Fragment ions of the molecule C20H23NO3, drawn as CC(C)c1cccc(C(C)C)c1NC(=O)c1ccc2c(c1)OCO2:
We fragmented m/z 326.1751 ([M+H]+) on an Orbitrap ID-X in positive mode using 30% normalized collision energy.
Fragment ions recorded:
m/z 120.0440;2 | 123.0436;6 | 149.0231;19 | 242.0809;100 | 284.1281;72 | 326.1743;7.
